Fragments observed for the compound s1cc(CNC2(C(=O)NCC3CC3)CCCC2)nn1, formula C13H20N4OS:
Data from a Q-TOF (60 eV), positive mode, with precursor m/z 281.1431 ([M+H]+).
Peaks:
intense (>30%): 70.996, 84.081 [C5H10N+], 93.058 [C6H7N+], 120.081 [C8H10N+]
moderate (5-30%): 77.039 [C6H5+], 82.066 [C5H8N+], 91.055, 95.050 [C6H7O+], 106.066 [C7H8N+], 112.022, 118.066 [C8H8N+], 126.038
Ion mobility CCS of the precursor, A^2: 169.2
